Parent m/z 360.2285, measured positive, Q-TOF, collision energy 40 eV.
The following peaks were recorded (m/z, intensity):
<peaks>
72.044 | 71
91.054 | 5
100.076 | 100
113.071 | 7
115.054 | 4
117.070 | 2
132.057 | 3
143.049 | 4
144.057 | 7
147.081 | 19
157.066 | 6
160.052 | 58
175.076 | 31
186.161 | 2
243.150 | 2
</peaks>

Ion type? [M+H]+
Monoisotopic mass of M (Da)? 359.2209
Which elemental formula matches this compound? C20H29N3O3
What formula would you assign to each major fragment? 175.076 C11H11O2+; 157.066 C11H9O+; 147.081 C10H11O+; 115.054 C9H7+; 113.071 C5H9N2O+; 100.076 C5H10NO+; 91.054 C7H7+; 72.044 C3H6NO+
Putative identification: rac-N,N-diethyl-4-[(1R,2R)-2-(3-methoxyphenyl)cyclopropanecarbonyl]piperazine-1-carboxamide
Structure, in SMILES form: CCN(CC)C(=O)N1CCN(C(=O)C2CC2c2cccc(OC)c2)CC1
